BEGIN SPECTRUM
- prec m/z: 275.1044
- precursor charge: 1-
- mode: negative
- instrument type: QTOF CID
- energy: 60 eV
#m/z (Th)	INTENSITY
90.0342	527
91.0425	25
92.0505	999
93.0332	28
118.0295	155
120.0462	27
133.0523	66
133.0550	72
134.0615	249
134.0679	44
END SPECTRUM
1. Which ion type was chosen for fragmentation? [M-H]-
2. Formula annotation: C14H16N2O4
3. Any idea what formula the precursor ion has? C14H15N2O4-
4. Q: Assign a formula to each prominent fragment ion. 134.0615 C8H8NO-; 133.0550 C8H7NO-; 118.0295 C7H4NO-; 92.0505 C6H6N-; 90.0342 C6H4N-
5. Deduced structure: C(OC(=O)c1cccc(NC(C)=O)c1)C(=O)NCC=C
